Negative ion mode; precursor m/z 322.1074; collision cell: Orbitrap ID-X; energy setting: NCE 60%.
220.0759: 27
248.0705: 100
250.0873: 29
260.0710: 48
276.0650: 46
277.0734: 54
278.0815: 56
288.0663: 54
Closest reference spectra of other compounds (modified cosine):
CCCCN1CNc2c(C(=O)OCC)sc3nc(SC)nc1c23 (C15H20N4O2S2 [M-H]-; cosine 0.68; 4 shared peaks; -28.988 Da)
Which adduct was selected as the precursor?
[M]-
Formula:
C19H16NO4+
Main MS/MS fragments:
288.0663 C18H10NO3-, 278.0815 C17H12NO3-, 277.0734 C17H11NO3-, 276.0650 C17H10NO3-, 260.0710 C17H10NO2-, 250.0873 C16H12NO2-, 248.0705 C16H10NO2-, 220.0759 C15H10NO-
State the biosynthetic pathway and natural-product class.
Alkaloids / Tyrosine alkaloids
Write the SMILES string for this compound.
COc1cc2c(cc1O)CC[n+]1cc3c4c(ccc3cc1-2)OCO4
So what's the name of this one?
Groenlandicine
Taxonomic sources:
Coptis trifolia, Coptis japonica
